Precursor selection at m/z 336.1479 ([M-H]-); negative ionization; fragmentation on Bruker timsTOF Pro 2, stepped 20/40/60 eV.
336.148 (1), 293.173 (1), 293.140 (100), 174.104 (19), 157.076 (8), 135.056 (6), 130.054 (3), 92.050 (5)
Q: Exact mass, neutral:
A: 337.1539
Q: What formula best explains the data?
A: C18H19N5O2
Q: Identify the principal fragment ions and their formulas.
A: 293.140 C17H17N4O-; 174.104 C10H12N3-; 157.076 C10H9N2-; 135.056 C7H7N2O-; 130.054 C8H6N2-; 92.050 C6H6N-
Q: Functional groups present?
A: amide; urea; benzene ring; imidazole
Q: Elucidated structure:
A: NC(=O)Nc1ccc(C(=O)NCCCc2nc3ccccc3[nH]2)cc1
Q: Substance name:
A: N-[3-(1H-1,3-benzodiazol-2-yl)propyl]-4-(carbamoylamino)benzamide
